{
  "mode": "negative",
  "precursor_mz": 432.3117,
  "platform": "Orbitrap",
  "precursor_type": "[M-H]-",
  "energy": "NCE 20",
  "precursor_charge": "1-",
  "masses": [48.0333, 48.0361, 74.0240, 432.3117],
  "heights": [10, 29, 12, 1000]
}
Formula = C26H43NO4
Groups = carboxylic acid; amide; alcohol; steroid-type tetracycle
Smiles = C1(O)CCC2(C)C(CCC3C2CCC2(C)C(C(C)CCC(=O)NCC(=O)O)CCC32)C1
Name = Glycolithocholic acid
Main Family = Hominidae
